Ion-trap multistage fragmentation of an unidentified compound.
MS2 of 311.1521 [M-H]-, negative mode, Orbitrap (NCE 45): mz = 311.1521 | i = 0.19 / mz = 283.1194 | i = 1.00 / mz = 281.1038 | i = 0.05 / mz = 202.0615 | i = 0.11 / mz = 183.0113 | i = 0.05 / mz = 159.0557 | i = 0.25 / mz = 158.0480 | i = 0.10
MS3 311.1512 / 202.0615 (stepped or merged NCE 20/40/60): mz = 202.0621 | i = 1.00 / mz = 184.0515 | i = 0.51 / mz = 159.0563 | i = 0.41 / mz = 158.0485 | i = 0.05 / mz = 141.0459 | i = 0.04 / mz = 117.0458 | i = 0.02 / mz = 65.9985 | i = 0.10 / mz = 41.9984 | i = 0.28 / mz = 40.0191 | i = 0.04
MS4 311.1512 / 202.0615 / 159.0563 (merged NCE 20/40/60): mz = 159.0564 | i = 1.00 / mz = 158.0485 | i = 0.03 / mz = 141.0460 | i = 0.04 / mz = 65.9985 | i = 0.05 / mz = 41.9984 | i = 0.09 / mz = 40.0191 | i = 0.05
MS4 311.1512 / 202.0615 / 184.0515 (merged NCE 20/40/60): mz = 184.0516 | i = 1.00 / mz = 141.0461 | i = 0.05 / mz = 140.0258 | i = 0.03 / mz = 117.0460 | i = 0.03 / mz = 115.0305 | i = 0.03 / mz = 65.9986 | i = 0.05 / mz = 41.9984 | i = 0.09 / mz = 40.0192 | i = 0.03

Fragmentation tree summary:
C17H19N4O2-, minus C7H11N gives C10H8N3O2-, minus CHNO gives C9H7N2O-
C17H19N4O2-, minus C7H11N gives C10H8N3O2-, minus H2O gives C10H6N3O-
Formula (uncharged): C17H20N4O2
Translate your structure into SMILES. Cc1nc2cc(C(=O)NC3CCNC34CCC4)ccc2c(=O)[nH]1
